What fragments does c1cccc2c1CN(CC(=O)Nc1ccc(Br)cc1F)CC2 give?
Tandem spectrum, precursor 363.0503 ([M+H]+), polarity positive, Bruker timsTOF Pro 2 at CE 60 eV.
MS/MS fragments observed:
m/z (Th)	Intensity
91.055	390
117.071	588
119.086	586
130.066	337
131.074	373
144.082	359
146.097	999
201.966	366
Collision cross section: 179.6
